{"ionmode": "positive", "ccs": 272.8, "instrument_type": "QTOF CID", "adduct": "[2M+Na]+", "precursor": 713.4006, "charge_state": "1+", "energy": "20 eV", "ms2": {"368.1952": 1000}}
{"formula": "C19H27N3O3", "fragments": "368.1952 C19H27N3NaO3+", "rdbe": "8"}
